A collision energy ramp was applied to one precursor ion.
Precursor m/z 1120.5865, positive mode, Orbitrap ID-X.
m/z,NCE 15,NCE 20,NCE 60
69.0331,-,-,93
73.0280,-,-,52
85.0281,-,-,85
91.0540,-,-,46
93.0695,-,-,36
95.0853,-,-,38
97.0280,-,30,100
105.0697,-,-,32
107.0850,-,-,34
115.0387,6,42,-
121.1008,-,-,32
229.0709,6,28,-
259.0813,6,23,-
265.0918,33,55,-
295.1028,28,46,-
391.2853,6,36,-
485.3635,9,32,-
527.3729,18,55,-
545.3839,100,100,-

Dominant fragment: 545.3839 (C33H53O6+) at low energy, 97.0280 (C5H5O2+) at high energy.
Adduct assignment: [M+NH4]+. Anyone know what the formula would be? C54H86O23. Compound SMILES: C=C(C)C(C)C1OC23CC4(CO2)C(CCC2C5(C)CCC(OC6OCC(O)C(OC7OC(CO)C(O)C(OC8OCC(O)C(O)C8O)C7O)C6OC6OC(CO)C(O)C6O)C(C)(C)C5CCC24C)C3C(C)(O)C1OC(C)=O.
